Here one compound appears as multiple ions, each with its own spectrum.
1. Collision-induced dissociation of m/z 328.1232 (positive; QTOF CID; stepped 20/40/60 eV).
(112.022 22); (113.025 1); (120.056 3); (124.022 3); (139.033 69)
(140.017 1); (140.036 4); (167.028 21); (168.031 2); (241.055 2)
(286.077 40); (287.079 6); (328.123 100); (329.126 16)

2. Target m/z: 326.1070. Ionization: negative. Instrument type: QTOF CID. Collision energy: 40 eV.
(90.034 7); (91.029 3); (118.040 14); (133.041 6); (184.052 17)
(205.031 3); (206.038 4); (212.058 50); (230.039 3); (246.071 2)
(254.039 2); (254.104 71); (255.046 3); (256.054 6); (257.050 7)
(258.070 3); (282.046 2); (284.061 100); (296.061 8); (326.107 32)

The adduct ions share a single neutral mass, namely 327.1159 from 328.1232 as [M+H]+; 327.1143 from 326.1070 as [M-H]-.
1. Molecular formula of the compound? C16H17N5OS
2. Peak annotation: from the [M+H]+ precursor, 286.077 C13H12N5OS+
3. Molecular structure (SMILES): n1(C(C)C)nccc1C=Cc1ncc(-c2nc(C)cs2)c(=O)[nH]1
